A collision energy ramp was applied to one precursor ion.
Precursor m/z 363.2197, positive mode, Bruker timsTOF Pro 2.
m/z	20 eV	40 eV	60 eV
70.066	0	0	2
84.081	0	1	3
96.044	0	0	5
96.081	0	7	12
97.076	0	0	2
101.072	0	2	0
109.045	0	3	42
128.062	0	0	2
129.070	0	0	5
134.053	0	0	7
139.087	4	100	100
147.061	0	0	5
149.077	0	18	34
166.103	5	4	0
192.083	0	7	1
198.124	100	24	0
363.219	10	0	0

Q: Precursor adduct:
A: [M+H]+
Q: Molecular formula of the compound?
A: C19H27FN4O2
Q: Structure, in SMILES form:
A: CNC(=O)CN1CCC(NC(=O)N2CCC(c3ccc(F)cc3)C2)CC1
